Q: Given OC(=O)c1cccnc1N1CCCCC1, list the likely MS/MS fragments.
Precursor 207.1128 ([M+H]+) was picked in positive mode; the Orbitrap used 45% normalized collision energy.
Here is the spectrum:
major [above 30% of base peak]: m/z 133.0759 [C8H9N2+], 161.0708 [C9H9N2O+], 171.0916 [C11H11N2+], 189.1021 [C11H13N2O+]
moderate [5-30%]: m/z 133.0396 [C7H5N2O+], 135.0552 [C7H7N2O+], 147.0552 [C8H7N2O+], 147.0915 [C9H11N2+], 151.0500 [C7H7N2O2+], 161.1070 [C10H13N2+]
minor [below 5%]: m/z 107.0602 [C6H7N2+], 110.0599, 119.0604 [C7H7N2+], 124.0391 [C6H6NO2+], 156.0681 [C10H8N2+], 207.1125 [C11H15N2O2+]
